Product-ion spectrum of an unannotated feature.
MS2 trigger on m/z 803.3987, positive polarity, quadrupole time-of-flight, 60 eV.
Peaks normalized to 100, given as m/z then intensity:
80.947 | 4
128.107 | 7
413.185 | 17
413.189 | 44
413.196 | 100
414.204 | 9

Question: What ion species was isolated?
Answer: [2M+Na]+
Question: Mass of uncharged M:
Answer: 390.2056
Question: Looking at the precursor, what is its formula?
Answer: C46H52N8NaO4+
Question: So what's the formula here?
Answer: C23H26N4O2
Question: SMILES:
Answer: O=C(NCCc1cnc(C2CC2)nc1)N1CCC2(C=Cc3ccccc3O2)CC1
Question: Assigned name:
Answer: N-[2-(2-cyclopropylpyrimidin-5-yl)ethyl]spiro[chromene-2,4'-piperidine]-1'-carboxamide
